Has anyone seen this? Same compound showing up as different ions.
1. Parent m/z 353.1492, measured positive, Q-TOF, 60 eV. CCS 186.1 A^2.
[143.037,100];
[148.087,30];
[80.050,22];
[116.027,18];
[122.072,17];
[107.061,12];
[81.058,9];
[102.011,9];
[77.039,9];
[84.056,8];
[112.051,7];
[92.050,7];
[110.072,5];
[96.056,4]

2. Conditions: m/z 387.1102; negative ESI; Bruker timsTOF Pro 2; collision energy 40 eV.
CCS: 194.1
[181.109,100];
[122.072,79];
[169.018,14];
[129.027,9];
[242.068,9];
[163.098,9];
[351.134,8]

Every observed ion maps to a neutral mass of 352.1419 from 353.1492 as [M+H]+, 352.1408 from 387.1102 as [M+Cl]-.
Q: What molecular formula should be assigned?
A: C15H21ClN6O2
Q: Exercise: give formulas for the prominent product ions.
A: from the [M+H]+ precursor, 148.087 C8H10N3+; 143.037 C6H8ClN2+; 122.072 C6H8N3+; 107.061 C6H7N2+; 80.050 C5H6N+
Q: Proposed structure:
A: Cc1n[nH]c(C2CCC(CNC(=O)Cn3nc(C)c(Cl)c3C)O2)n1
